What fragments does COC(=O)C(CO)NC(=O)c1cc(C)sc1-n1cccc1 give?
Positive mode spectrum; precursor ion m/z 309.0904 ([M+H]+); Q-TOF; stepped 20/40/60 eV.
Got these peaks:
- 30-100%: 162.038 [C9H8NS+]; 190.033 [C10H8NOS+]
- 5-30%: 91.054; 117.058; 118.065; 135.026; 192.028
- 0-5%: 128.050; 129.059; 130.066; 164.034
